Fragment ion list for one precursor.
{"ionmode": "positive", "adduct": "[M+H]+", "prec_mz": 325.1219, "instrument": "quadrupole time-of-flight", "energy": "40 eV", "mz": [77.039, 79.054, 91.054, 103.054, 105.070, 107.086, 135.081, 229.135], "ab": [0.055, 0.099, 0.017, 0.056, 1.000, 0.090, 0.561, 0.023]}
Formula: C15H20N2O4S
Smiles: COc1ccc(C)cc1CS(=O)(=O)Cc1nnc(C(C)C)o1
